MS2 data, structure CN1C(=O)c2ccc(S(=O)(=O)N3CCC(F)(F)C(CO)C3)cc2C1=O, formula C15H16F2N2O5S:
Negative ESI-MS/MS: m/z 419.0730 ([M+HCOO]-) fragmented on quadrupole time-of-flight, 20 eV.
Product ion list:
mass,RelativeIntensity,ion
176.033,6,
271.088,4,
309.073,2,
373.067,7,C15H15F2N2O5S-
375.083,100,C15H17F2N2O5S-
419.073,36,
Ion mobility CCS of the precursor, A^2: 185.3
